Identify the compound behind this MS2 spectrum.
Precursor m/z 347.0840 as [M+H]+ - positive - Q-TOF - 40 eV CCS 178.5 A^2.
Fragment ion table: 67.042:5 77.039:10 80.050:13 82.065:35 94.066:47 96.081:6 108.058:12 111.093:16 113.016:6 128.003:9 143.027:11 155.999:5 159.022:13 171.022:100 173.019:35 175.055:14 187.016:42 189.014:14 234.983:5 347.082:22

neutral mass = 346.0754
precursor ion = C14H20ClN2O4S+
fragments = 159.022 C5H7N2O2S+, 143.027 C5H7N2OS+, 113.016 C4H5N2S+, 111.093 C6H11N2+, 94.066 C6H8N+, 82.065 C5H8N+, 80.050 C5H6N+, 77.039 C6H5+
diagnostic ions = 77.039 = phenyl
formula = C14H19ClN2O4S
rdbe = 6
groups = methoxy, secondary amine, sulfonamide, benzene ring, pyrrolidine, aryl chloride
smiles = c1c(OC)c(OC)cc(Cl)c1S(=O)(=O)N1CC2CNCC2C1
